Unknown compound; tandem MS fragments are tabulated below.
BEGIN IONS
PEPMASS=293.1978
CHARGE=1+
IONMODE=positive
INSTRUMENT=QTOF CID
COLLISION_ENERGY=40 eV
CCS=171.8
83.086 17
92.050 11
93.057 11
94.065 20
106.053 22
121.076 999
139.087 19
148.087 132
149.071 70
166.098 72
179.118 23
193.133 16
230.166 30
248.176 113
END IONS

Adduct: [M+H]+
Formula: C15H24N4O2
Smiles: CCC(NC(=O)c1cc(N(C)C)ccn1)(C(N)=O)C(C)C
